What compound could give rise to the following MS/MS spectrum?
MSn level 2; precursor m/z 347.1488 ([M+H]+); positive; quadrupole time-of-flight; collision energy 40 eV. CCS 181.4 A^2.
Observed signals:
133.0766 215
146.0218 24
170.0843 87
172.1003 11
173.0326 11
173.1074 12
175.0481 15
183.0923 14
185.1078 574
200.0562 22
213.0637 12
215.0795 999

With [M+H]+ as the ion type, we get M = 347.1488 - 1.0073 = 346.1415.
Entry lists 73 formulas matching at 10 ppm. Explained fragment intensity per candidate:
C13H15FN10O +0.3 ppm, 100%
C15H18F4N4O -0.4 ppm, 99%
C15H19ClN8 -1.7 ppm, 100%
C18H17F3N4 +2.9 ppm, 100%
C16H14N10 +3.6 ppm, 100%
Product-ion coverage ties C18H17F3N4 with C16H14N10; formula assigned as C18H17F3N4 (+2.9 ppm, RDBE 11).
MS2 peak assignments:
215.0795 C10H10F3N2+, loss of C8H8N2
185.1078 C12H13N2+, loss of C6H5F3N2
170.0843 C11H10N2+, loss of C7H8F3N2
133.0766 C8H9N2+, loss of C10H9F3N2
Fragment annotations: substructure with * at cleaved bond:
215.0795 *C1CCCN1c1ccc(C(F)(F)F)cn1
185.1078 *CCCC(*)c1nc2cc(C)ccc2[nH]1
170.0843 *CCC(*)c1nc2cc(C)ccc2[nH]1
133.0766 *c1nc2cc(C)ccc2[nH]1
The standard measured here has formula C18H17F3N4 and structure Cc1ccc2[nH]c(C3CCCN3c3ccc(C(F)(F)F)cn3)nc2c1.
Stereochemical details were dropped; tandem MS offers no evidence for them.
